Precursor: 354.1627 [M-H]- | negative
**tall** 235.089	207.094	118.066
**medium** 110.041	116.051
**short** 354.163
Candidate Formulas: C20H22FN3O2 (+1.0 ppm), C15H23ClFN7 (+3.5 ppm), C18H27FNO3P (-3.6 ppm), C10H23F2N9OS (-4.1 ppm), C17H23F6N (-9.8 ppm); 47 CHNOPSFCl formulas within 10 ppm
Formula: C20H22FN3O2
Smiles: CC(C(=O)N1CCc2ccccc21)N(C)CC(=O)Nc1cccc(F)c1
Instrument: Bruker timsTOF Pro 2
Collision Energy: 20 eV
Ccs: 187.3
